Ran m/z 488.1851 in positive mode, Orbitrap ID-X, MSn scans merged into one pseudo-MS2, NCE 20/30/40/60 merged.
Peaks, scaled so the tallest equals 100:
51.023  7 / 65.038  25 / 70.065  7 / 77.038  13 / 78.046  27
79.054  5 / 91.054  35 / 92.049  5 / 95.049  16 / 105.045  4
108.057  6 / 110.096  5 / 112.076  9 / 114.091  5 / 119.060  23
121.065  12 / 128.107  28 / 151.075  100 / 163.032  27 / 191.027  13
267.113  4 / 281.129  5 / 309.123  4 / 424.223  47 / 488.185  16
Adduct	[M+H]+
Formula	C24H29N3O6S
Smiles	n1(CC(=O)N2CC(C)OC(C)C2)c(S(=O)(=O)Cc2cc(OC)cc(OC)c2)nc2ccccc21
